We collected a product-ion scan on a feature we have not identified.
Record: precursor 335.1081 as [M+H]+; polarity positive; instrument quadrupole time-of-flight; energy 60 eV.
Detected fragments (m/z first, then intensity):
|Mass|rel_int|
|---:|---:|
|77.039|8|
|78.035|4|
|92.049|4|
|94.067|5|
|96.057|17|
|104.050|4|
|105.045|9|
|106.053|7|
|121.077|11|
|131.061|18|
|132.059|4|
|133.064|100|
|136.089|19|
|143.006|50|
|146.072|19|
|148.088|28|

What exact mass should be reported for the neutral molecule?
334.0997
Identify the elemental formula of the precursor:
C16H17ClFN4O+
Annotated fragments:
143.006 C7H5ClF+; 131.061 C8H7N2+; 106.053 C6H6N2+; 104.050 C7H6N+; 92.049 C6H6N+
Assign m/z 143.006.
C7H5ClF+
What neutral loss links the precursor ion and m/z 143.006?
C9H12N4O
Candidate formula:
C16H16ClFN4O
Determine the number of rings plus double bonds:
10
Functional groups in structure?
amide; aniline nitrogen; benzene ring; pyrrolidine; aryl fluoride; aryl chloride
Structural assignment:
Nc1ccc(C2CCCN2C(=O)Cc2c(F)cccc2Cl)nn1
